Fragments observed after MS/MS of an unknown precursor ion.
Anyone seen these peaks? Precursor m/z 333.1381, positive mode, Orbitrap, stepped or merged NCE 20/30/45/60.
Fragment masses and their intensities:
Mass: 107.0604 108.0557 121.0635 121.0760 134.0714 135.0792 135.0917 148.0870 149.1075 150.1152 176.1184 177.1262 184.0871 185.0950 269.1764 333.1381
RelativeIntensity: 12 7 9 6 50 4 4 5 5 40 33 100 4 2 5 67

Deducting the [M+H]+ adduct from the precursor gives 333.1381 - 1.0073 = 332.1308 Da.
Formula: C16H20N4O2S, +0.4 ppm, RDBE 9 (one of 30 candidates at 5 ppm).
Major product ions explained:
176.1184 C10H14N3+, loss of C6H7NO2S
150.1152 C9H14N2+, loss of C7H7N2O2S
134.0714 C7H8N3+, loss of C9H13NO2S
121.0760 C7H9N2+, loss of C9H12N2O2S
121.0635 C6H7N3+, loss of C10H14NO2S
108.0557 C5H6N3+, loss of C11H15NO2S
107.0604 C6H7N2+, loss of C10H14N2O2S
These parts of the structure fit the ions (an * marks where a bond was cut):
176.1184 *Nc1ccc(N2CCCCC2)nc1
The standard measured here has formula C16H20N4O2S and structure C1CCN(c2ccc(NS(=O)(=O)c3ccc(C)nc3)cn2)CC1.
